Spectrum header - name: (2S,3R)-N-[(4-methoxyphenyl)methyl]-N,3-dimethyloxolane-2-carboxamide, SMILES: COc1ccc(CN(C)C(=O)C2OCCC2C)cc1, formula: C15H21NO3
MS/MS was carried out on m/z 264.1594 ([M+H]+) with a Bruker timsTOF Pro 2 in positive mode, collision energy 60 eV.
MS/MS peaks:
mass/charge | I(rel) [%]
77.039 | 32
78.047 | 37
91.055 | 30
106.042 | 9
121.066 | 100
